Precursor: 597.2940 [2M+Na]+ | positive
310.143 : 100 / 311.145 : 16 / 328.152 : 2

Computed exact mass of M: 287.1521
What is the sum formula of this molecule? C17H21NO3
Which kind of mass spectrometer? Bruker timsTOF Pro 2
Energy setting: stepped 20/40/60 eV
CCS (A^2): 250.1
